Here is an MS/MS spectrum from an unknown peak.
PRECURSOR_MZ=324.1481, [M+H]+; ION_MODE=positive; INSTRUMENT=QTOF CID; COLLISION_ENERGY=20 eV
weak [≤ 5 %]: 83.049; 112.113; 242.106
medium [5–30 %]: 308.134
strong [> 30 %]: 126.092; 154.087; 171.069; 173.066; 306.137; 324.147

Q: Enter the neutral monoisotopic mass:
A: 323.1401
Q: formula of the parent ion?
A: C16H23ClN3O2+
Q: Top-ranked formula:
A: C16H22ClN3O2
Q: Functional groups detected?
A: amide, aniline nitrogen, benzene ring, aryl chloride
Q: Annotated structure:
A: CC(NC(=O)C1CCC1)C(=O)Nc1cc(Cl)ccc1N(C)C
